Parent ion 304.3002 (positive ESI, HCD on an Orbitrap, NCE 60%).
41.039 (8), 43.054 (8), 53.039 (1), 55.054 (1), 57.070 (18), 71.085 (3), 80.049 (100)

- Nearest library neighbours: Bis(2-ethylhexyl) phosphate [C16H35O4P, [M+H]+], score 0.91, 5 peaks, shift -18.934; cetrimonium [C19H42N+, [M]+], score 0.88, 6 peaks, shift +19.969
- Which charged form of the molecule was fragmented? [M]+
- What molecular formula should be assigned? C21H38N+
- Precursor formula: C21H38N+
- Which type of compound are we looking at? Pyridinium derivatives
- SMILES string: C(CCCCCCCCCCCCCCC)[n+]1ccccc1
- Compound: Cetylpyridinium
